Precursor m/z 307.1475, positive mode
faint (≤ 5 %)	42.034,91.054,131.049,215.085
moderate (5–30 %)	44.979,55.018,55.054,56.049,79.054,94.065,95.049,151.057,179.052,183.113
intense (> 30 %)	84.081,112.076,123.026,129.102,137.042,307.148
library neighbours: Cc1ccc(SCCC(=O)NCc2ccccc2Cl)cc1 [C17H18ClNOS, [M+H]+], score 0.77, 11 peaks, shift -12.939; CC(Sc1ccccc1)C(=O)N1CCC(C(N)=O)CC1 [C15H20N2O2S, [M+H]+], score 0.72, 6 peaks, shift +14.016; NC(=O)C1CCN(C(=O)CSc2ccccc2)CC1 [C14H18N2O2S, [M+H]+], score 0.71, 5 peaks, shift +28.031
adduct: [M+H]+
neutral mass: 306.1402
candidate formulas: C16H22N2O2S (+0.1 ppm), C16H19F5 (-1.5 ppm), C24H18 (-2.0 ppm), C13H20F2N2O4 (+3.6 ppm), C11H22F4N2OS (+4.3 ppm); 13 CHNOPSFCl formulas within 5 ppm
formula: C16H22N2O2S
fragments: 179.052 C10H11OS+, 151.057 C9H11S+, 137.042 C8H9S+, 129.102 C6H13N2O+, 123.026 C7H7S+, 112.076 C6H10NO+, 84.081 C5H10N+, 55.054 C4H7+
smiles: Cc1ccc(SCCC(=O)N2CCC(C(N)=O)CC2)cc1
name: 1-(3-p-Tolylsulfanyl-propionyl)-piperidine-4-carboxylic acid amide
instrument: Orbitrap ID-X, MSn scans merged into one pseudo-MS2
collision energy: merged NCE 20/30/40/60
